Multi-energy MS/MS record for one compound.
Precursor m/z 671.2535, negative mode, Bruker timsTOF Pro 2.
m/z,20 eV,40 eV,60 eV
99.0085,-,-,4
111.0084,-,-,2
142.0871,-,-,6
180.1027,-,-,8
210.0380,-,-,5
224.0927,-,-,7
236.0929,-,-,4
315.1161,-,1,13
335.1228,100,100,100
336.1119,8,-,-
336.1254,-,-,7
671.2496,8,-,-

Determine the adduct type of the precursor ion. [2M-H]-
Main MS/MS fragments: 335.1228 C14H18F3N2O4-, 315.1161 C14H17F2N2O4-
Write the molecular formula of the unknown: C14H19F3N2O4
Give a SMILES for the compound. O=C(O)C1CCC(NC(=O)C2CC(=O)N(CC(F)(F)F)C2)CC1
